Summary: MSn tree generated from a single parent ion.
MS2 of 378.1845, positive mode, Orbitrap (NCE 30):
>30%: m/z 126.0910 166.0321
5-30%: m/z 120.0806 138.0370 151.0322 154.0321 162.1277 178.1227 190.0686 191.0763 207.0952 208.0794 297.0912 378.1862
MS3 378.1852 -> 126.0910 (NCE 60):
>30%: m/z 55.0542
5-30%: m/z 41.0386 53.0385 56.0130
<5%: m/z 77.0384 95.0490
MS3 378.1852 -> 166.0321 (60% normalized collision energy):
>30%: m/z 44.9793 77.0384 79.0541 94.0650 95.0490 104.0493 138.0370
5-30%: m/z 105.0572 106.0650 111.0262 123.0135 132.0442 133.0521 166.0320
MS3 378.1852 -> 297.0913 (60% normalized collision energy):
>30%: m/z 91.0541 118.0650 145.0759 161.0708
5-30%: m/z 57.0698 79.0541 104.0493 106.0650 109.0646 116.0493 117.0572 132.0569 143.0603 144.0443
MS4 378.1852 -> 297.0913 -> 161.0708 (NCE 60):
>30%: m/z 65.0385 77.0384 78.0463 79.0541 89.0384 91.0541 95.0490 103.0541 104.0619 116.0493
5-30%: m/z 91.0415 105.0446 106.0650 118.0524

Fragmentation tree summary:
C19H28N3O3S+ -(C12H16N2O2S)-> C7H12NO+
C19H28N3O3S+ -(C11H20N2O2)-> C8H8NOS+
Adduct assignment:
[M+H]+
Q: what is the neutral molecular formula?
C19H27N3O3S
Structure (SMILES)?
CCCCN1N=C(C(=O)N2CCCCCC2)S(=O)(=O)c2ccc(C)cc21
Chemical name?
1-AZEPANYL(1-BUTYL-7-METHYL-4,4-DIOXIDO-1H-4,1,2-BENZOTHIADIAZIN-3-YL)METHANONE
